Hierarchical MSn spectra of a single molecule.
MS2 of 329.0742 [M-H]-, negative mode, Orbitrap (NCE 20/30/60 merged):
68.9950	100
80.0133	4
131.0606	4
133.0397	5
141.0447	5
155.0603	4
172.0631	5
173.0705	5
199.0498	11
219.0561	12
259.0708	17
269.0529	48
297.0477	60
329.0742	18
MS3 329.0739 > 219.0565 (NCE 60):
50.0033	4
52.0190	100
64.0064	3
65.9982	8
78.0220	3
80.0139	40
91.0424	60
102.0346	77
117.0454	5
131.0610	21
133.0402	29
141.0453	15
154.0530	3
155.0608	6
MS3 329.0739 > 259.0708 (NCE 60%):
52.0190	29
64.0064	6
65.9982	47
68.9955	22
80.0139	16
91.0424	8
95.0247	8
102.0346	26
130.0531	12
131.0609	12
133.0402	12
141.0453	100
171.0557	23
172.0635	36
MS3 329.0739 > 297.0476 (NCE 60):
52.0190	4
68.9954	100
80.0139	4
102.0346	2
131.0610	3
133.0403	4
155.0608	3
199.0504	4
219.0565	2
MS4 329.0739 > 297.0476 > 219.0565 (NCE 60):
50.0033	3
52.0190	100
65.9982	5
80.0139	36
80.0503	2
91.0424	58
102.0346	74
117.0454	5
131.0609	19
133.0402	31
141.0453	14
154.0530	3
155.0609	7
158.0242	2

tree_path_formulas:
C14H12F3N2O4- -(C3H2O2)-> C11H10F3N2O2-
C14H12F3N2O4- -(CH4O)-> C13H8F3N2O3-
Formula: C14H13F3N2O4
Smiles: c1ccccc1-n1[nH]c(C)c(C(O)(C(=O)OC)C(F)(F)F)c1=O
